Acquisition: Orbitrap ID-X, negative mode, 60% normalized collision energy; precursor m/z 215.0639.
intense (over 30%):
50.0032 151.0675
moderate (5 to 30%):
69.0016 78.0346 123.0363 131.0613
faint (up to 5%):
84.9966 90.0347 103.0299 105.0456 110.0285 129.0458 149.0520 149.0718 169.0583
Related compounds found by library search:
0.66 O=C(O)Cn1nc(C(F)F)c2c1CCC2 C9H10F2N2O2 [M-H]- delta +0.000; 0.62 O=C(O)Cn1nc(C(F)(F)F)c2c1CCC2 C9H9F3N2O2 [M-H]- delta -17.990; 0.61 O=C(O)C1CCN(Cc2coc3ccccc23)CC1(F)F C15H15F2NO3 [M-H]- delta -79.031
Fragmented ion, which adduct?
[M-H]-
Mass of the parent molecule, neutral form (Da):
216.0710
Which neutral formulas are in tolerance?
C9H10F2N2O2 (+0.7 ppm), C12H12N2S (-4.4 ppm), C4H11ClF2N6 (+4.6 ppm); 7 CHNOPSFCl formulas within 5 ppm
From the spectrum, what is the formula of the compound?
C9H10F2N2O2
Functional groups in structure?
carboxylic acid; imidazole
Molecular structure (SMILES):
O=C(O)c1c(C(F)F)nc2n1CCCC2
